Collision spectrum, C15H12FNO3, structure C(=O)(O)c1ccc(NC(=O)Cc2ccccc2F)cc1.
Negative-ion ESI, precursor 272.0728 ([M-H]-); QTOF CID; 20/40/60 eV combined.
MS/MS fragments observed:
92.0511 14 C6H6N-
109.0466 61 C7H6F-
118.0302 31 C7H4NO-
131.0380 3 C8H5NO-
132.0453 10 C8H6NO-
135.0254 4 C8H4FO-
136.0407 3 C7H6NO2-
162.0197 37 C8H4NO3-
166.0666 13
207.0691 3 C14H9NO-
208.0772 86 C14H10NO-
228.0837 100 C14H11FNO-
252.0666 76 C15H10NO3-
272.0734 24 C15H11FNO3-
